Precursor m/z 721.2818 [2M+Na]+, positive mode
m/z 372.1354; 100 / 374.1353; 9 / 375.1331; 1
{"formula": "C17H23N3O3S", "instrument": "Bruker timsTOF Pro 2", "collision_energy": "stepped 20/40/60 eV", "ccs": "262.3"}
